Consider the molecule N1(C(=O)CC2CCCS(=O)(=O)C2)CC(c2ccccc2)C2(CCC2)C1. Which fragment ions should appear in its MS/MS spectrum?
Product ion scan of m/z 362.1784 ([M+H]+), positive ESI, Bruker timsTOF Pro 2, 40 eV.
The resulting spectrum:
      M/Z Rel. Int.       Ion
  81.0706         3     C6H9+
  91.0547         2     C7H7+
 129.0705         4    C10H9+
 147.0479        33 C6H11O2S+
 175.0433        24 C7H11O3S+
 188.1440        34  C13H18N+
 254.1548       100 C17H20NO+
 296.2014         7 C20H26NO+
 362.1792         7 C20H28NO3S+
CCS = 187.4
